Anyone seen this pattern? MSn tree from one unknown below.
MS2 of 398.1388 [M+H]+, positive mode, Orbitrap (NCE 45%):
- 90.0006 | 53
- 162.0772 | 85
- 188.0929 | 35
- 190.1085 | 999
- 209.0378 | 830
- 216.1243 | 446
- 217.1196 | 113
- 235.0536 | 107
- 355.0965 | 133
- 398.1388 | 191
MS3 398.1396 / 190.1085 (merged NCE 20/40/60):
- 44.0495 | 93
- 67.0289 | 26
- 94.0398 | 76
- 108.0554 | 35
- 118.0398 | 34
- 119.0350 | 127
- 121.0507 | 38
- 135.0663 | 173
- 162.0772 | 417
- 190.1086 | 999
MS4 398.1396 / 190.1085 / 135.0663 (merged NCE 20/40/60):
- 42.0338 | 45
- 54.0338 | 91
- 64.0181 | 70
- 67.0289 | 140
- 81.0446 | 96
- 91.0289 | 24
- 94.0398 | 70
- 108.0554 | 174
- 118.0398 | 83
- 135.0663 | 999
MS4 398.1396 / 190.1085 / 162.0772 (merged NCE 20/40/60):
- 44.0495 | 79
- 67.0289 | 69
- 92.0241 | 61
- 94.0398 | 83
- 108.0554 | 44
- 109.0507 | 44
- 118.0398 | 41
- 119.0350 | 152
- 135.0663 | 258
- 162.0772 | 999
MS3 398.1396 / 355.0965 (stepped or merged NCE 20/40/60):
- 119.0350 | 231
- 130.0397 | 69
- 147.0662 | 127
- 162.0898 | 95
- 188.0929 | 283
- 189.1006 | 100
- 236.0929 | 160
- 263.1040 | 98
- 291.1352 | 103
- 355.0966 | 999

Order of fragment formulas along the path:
C18H20N7O2S+, minus C9H8N2O2S gives C9H12N5+, minus C3H5N gives C6H7N4+
C18H20N7O2S+, minus C9H8N2O2S gives C9H12N5+, minus C2H4 gives C7H8N5+
C18H20N7O2S+, minus C2H5N gives C16H15N6O2S+
Q: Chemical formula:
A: C18H19N7O2S
Q: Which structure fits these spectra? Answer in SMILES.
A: CCn1cnc2c(N3CCN(C4=NS(=O)(=O)c5ccccc54)CC3)ncnc21
